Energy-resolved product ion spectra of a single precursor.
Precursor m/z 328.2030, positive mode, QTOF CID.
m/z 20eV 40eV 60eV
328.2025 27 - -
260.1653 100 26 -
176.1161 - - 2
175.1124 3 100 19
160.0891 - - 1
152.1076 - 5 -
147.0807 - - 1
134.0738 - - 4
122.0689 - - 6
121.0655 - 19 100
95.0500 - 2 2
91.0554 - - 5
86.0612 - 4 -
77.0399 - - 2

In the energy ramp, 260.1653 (C16H22NO2+) starts as the base peak and 121.0655 (C8H9O+) ends as it.
Q: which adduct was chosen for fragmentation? [M+H]+. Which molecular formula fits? C19H25N3O2. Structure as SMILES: COc1ccc(C2(C(=O)NCCCn3ccnc3)CCCC2)cc1. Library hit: N-[3-(1H-imidazol-1-yl)propyl]-1-(4-methoxyphenyl)cyclopentane-1-carboxamide.
